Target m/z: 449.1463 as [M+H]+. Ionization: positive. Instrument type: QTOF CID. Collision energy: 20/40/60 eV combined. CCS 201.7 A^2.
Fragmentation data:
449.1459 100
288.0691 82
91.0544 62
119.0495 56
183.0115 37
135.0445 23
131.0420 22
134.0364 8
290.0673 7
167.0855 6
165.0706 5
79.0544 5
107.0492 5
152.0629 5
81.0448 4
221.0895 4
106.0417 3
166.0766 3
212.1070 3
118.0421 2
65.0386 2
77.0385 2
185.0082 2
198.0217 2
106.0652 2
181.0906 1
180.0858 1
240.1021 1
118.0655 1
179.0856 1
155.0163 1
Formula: C21H22F2N4O3S
Name: 5-(benzylsulfamoyl)-N-{[1-(difluoromethyl)-1H-imidazol-2-yl]methyl}-N,2-dimethylbenzamide
Smiles: Cc1ccc(S(=O)(=O)NCc2ccccc2)cc1C(=O)N(C)Cc1nccn1C(F)F
